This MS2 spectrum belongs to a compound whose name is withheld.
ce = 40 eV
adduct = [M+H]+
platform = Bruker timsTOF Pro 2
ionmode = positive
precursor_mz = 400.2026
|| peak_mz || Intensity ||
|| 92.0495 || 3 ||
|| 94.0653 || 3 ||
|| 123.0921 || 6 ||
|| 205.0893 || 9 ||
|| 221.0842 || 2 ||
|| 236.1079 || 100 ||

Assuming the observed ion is [M+H]+, M is 400.2026 - 1.0073 = 399.1953 Da.
How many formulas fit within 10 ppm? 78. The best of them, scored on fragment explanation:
C22H26FN3O3 -1.2 ppm, 100%
C25H25N3O2 +1.6 ppm, 100%
C15H23F2N9O2 +2.6 ppm, 100%
C15H26FN9OS -3.0 ppm, 100%
Result: C25H25N3O2 (+1.6 ppm, RDBE 15). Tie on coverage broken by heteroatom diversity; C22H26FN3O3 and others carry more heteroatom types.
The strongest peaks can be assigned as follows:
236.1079 C16H14NO+, loss of C9H12N2O
205.0893 C15H11N+, loss of C10H15N2O2
123.0921 C7H11N2+, loss of C18H15NO2
94.0653 C6H8N+, loss of C19H18N2O2
Candidate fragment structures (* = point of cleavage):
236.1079 *Cc1c(-c2ccc(OC)cc2)[nH]c2ccccc12
205.0893 *Cc1c(-c2ccc(*)cc2)[nH]c2ccccc12
123.0921 *N(C)Cc1cccnc1
94.0653 *Cc1cccnc1
The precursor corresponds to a C25H25N3O2 species with structure COc1ccc(-c2[nH]c3ccccc3c2CCC(=O)N(C)Cc2cccnc2)cc1.
